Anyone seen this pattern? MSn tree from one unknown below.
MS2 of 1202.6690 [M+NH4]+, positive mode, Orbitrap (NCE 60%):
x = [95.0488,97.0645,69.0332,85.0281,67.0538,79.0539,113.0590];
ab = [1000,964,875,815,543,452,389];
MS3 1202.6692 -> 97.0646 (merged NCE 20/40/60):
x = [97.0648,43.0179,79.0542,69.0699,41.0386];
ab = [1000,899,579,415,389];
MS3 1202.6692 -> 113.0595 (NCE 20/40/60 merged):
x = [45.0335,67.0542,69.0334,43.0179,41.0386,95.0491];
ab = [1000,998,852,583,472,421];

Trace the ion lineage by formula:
C60H100NO23+ -(C54H91NO22)-> C6H9O+
C60H100NO23+ -(C54H91NO21)-> C6H9O2+
Determine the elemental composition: C60H96O23
State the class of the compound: Steroids and steroid derivatives / Steroidal glycosides
What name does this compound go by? Hoodigoside G
SMILES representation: CC=C(C)C(=O)OC1CC2C(CC=C3CC(OC4CC(OC)C(OC5CC(OC)C(OC6OC(C)C(OC7CC(OC)C(OC8OC(CO)C(O)C(O)C8O)C(C)O7)C(OC)C6O)C(C)O5)C(C)O4)CCC32C)C2(O)CCC(C(C)=O)C12C
In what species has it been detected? Hoodia gordonii
